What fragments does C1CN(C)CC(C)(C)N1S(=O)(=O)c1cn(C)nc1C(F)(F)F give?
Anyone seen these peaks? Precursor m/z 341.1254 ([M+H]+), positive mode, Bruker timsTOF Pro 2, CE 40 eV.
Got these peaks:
Product m/z  I %          Annotation
86.0975      8            C5H12N+
98.0973      5            C6H12N+
112.1129     2            C7H14N+
146.0295     5
170.0028     5
190.0089     14           C5H5FN3O2S+
212.9947     100          C5H4F3N2O2S+
216.0245     12           C7H7FN3O2S+
236.0308     5            C7H8F2N3O2S+
256.0372     9            C7H9F3N3O2S+
341.1268     7            C12H20F3N4O2S+
